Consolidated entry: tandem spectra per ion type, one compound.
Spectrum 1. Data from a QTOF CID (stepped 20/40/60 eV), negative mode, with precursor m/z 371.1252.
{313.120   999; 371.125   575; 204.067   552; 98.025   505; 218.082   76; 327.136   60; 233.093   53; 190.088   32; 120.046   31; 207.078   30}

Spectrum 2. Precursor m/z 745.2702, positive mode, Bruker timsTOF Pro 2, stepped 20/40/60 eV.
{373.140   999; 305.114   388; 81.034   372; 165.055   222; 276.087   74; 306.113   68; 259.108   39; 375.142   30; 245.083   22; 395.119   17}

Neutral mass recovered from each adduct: 372.1325 from 371.1252 as [M-H]-; 372.1315 from 745.2702 as [2M+H]+.
What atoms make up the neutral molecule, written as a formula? C19H20N2O6. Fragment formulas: from the [M-H]- precursor, 327.136 C18H19N2O4-, 313.120 C17H17N2O4-, 218.082 C12H12NO3-, 204.067 C11H10NO3-, 98.025 C4H4NO2-. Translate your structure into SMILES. C1(=O)CC(C(=O)NCc2cccc(OCC(=O)O)c2)CN1Cc1ccco1.
